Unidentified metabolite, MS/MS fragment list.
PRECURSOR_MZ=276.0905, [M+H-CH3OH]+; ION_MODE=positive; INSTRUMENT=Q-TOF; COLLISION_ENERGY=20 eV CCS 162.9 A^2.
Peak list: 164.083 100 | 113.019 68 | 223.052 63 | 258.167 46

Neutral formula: C13H17N5O2S
Structure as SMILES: COCc1csc(NC(=O)Nc2cc(C3CC3C)n[nH]2)n1
